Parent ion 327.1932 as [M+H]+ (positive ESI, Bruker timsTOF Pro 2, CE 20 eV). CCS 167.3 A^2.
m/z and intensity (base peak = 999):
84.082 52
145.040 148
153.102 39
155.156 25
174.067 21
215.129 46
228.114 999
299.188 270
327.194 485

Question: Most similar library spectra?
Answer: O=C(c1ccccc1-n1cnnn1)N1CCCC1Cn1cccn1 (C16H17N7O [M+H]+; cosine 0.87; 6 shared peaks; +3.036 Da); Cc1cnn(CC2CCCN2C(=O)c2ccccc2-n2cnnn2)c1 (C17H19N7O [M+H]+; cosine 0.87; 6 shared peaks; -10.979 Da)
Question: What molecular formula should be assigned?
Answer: C17H22N6O
Question: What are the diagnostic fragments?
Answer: 84.082 = tetrahydropyridinium (piperidine type)
Question: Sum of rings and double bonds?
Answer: 10
Question: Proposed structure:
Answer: O=C(c1ccccc1-n1cnnn1)N1CCCC(N2CCCC2)C1
